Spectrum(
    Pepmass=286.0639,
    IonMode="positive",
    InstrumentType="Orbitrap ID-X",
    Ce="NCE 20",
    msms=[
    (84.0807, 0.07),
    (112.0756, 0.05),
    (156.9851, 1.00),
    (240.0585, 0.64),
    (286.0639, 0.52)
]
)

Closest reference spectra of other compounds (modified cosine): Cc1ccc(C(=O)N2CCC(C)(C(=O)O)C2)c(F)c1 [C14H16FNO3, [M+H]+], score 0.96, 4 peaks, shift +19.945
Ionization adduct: [M+H]+
Neutral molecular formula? C13H13ClFNO3
Top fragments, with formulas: 240.0585 C12H12ClFNO+, 156.9851 C7H3ClFO+, 112.0756 C6H10NO+, 84.0807 C5H10N+
Top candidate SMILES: Fc1cc(Cl)ccc1C(=O)N1CCC(C)(C(=O)O)C1
